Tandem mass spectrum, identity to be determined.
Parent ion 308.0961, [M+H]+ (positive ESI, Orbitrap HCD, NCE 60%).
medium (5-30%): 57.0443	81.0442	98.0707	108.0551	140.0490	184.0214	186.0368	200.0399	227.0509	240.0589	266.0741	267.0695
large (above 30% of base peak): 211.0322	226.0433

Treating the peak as [M+H]+ leaves a neutral of 308.0961 - 1.0073 = 307.0888 Da.
How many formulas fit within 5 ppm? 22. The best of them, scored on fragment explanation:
C16H13N5S -1.1 ppm, 92%
C10H12F3N5O3 -1.3 ppm, 87%
C13H14FN5OS -4.8 ppm, 86%
Top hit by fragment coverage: C16H13N5S [-1.1 ppm, RDBE 13]
Interpreting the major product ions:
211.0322 C12H7N2S+, loss of C4H7N3
98.0707 C4H8N3+, loss of C12H6N2S
81.0442 C4H5N2+, loss of C12H9N3S
Fragment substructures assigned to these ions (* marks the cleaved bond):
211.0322 *c1ncnc2scc(-c3ccccc3)c12
98.0707 *n1nc(C)cc1N
81.0442 *c1cc(C)nn1*
Hence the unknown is c1(N)cc(C)nn1-c1ncnc2scc(-c3ccccc3)c12, corresponding to C16H13N5S.
